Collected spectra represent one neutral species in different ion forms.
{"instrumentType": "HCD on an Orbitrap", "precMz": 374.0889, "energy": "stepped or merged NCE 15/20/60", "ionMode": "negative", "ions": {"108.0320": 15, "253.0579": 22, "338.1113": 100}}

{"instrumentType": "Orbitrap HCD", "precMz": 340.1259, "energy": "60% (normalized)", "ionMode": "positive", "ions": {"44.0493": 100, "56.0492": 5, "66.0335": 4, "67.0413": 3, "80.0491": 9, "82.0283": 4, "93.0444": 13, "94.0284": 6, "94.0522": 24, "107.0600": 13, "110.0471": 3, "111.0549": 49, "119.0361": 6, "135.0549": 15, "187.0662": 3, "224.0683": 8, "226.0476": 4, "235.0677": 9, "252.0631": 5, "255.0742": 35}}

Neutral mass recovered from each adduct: 339.1195 from 374.0889 as [M+Cl]-, 339.1186 from 340.1259 as [M+H]+.
{"formula": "C16H16F3N3O2", "fragments": "from the [M+H]+ precursor, 255.0742 C12H10F3N2O+; 135.0549 C7H7N2O+; 111.0549 C5H7N2O+; 94.0522 C5H6N2+; 44.0493 C2H6N+", "smiles": "CC(N)CC(=O)Nc1ccc(Oc2ccc(C(F)(F)F)cc2)nc1"}
